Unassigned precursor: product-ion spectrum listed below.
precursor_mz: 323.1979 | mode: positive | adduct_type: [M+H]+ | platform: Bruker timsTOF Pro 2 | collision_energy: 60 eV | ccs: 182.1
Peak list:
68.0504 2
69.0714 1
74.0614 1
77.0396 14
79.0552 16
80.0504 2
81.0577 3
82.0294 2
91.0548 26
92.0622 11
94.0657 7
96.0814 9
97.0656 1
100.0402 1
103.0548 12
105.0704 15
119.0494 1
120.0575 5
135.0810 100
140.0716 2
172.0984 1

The [M+H]+ assignment implies a neutral mass of 323.1979 - 1.0073 = 322.1906 Da.
Of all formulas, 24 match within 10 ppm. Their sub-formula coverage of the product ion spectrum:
C15H23FN6O -3.5 ppm, 97%
C17H26N2O4 +4.2 ppm, 99%
C17H27ClN4 -5.6 ppm, 95%
No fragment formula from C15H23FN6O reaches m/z 140.0716, yet C17H26N2O4 explains it as C7H10NO2+.
The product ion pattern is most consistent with C17H26N2O4 (mass error +4.2 ppm, RDBE 6).
Explained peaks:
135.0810 C9H11O+, loss of C8H16N2O3
105.0704 C8H9+, loss of C9H18N2O4
103.0548 C8H7+, loss of C9H20N2O4
96.0814 C6H10N+, loss of C11H17NO4
94.0657 C6H8N+, loss of C11H19NO4
92.0622 C7H8+, loss of C10H19N2O4
91.0548 C7H7+, loss of C10H20N2O4; benzyl/tropylium
79.0552 C6H7+, loss of C11H20N2O4
77.0396 C6H5+, loss of C11H22N2O4; phenyl
Annotated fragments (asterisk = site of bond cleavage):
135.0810 *Cc1ccc(OC)cc1C
105.0704 *Cc1ccc(*)cc1C
103.0548 *Cc1ccc(*)cc1C
92.0622 *c1ccc(*)c(C)c1
So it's c1cc(CNC(=O)N2CC(OC)CC2(C)CO)c(C)cc1OC, which fits C17H26N2O4.
